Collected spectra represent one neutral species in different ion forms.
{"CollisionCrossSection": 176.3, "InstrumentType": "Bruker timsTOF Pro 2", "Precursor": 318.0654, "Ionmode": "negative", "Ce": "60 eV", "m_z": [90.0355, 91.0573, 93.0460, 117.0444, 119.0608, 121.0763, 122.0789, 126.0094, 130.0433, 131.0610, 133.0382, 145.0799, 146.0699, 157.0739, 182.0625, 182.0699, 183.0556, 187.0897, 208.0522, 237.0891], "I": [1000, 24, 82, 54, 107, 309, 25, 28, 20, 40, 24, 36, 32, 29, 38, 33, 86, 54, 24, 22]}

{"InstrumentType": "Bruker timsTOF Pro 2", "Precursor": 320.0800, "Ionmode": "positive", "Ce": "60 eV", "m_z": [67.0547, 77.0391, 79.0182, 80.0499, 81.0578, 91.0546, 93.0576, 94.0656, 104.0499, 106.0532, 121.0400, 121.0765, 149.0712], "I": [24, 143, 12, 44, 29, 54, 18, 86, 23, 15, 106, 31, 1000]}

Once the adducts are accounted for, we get 319.0727 from 318.0654 as [M-H]-; 319.0727 from 320.0800 as [M+H]+.
Give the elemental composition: C15H14ClN3O3. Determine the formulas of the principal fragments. from the [M+H]+ precursor, 149.0712 C8H9N2O+, 121.0765 C7H9N2+, 121.0400 C6H5N2O+, 94.0656 C6H8N+, 77.0391 C6H5+. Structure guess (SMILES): O=C(O)c1cc(Cl)cc(NC(=O)c2n[nH]c3c2CCCC3)c1. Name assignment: 3-chloro-5-(4,5,6,7-tetrahydro-1H-indazole-3-amido)benzoic acid.
